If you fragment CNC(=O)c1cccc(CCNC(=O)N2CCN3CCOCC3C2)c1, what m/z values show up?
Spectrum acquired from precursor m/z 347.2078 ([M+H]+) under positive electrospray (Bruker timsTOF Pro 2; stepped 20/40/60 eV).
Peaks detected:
29.9971 (rel. 7)
73.0654 (rel. 17)
101.0976 (rel. 12)
110.0967 (rel. 56)
123.0913 (rel. 14)
138.0916 (rel. 22)
151.0507 (rel. 59)
153.1037 (rel. 17)
155.1177 (rel. 100)
175.1657 (rel. 7)
189.1414 (rel. 7)
219.1256 (rel. 10)
221.1040 (rel. 8)
347.2071 (rel. 27)
